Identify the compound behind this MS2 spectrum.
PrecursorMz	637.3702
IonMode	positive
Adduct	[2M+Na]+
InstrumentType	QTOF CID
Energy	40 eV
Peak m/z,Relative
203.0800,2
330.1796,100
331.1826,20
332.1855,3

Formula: C16H25N3O3
Smiles: CCC(CC)(CNC(=O)c1ccn(C2CCCC2)n1)C(=O)O
Name: 2-{[(1-cyclopentyl-1H-pyrazol-3-yl)formamido]methyl}-2-ethylbutanoic acid
